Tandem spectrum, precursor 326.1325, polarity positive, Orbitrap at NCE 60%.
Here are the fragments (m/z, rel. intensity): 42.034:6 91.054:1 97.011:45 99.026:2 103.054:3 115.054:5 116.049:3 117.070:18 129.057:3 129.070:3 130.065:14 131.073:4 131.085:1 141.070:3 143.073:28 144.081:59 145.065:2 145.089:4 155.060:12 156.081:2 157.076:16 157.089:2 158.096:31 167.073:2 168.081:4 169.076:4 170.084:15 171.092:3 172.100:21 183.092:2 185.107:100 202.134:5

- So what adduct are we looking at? [M+H]+
- what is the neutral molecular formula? C18H19N3OS
- SMILES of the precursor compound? Cn1cc(-c2ccc(CCNC(=O)Cc3ccsc3)cc2)cn1
